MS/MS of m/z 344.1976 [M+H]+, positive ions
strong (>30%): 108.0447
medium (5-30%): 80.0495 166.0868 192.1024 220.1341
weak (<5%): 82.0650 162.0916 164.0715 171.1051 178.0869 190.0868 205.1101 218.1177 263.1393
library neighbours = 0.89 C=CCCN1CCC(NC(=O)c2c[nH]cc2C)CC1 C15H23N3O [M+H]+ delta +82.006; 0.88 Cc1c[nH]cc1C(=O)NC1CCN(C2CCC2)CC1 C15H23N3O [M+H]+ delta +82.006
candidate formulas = C12H25N9OS (+0.1 ppm), C19H25N3O3 (+2.1 ppm), C11H29N5O5S (+4.0 ppm), C13H30ClN3O5 (+8.5 ppm), C16H26F5NO (-9.1 ppm); 40 CHNOPSFCl formulas within 10 ppm
formula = C19H25N3O3
groups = amide, methoxy, aniline nitrogen, benzene ring, piperidine
smiles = COc1cc(OC)cc(N2CCC(NC(=O)c3cccn3C)CC2)c1
instrument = Bruker timsTOF Pro 2
collision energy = 40 eV
ccs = 186.3
